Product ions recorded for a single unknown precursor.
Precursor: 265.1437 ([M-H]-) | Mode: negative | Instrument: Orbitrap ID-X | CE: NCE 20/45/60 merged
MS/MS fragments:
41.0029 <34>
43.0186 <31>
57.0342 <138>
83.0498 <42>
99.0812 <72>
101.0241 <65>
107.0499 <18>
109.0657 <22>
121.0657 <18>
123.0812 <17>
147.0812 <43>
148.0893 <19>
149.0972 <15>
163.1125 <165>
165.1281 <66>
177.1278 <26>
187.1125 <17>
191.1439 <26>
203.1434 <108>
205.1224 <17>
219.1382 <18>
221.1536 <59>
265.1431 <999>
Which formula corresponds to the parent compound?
C15H22O4
Structure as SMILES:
CC1C(=O)CC2C3C(O)CC(C(=O)O)C12CC3(C)C
